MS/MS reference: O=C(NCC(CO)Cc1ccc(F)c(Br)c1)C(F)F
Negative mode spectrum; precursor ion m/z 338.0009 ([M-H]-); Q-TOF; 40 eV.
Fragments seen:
78.919|74%(Br-)  94.011|100%(C2H2F2NO-)  149.039|2%  228.967|12%(C9H7BrFO-)  338.002|5%(C12H12BrF3NO2-)
CCS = 164.1
